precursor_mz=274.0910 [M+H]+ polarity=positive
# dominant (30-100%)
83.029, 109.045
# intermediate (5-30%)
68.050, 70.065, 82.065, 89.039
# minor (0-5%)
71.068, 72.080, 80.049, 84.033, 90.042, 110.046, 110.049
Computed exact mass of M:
273.0835
Possible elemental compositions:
C12H16FNO3S (+0.8 ppm), C9H21Cl2N3S (+1.5 ppm), C7H12ClN9O (-5.9 ppm), C9H15ClF3N3O (-6.8 ppm); 28 CHNOPSFCl formulas within 10 ppm
What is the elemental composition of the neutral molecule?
C12H16FNO3S
Name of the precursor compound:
N-cyclopropyl-4-fluoro-N-(2-hydroxyethyl)-3-methylbenzene-1-sulfonamide
Annotated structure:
Cc1cc(S(=O)(=O)N(CCO)C2CC2)ccc1F
Which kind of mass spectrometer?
Bruker timsTOF Pro 2
Energy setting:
60 eV
Collision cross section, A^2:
155.0
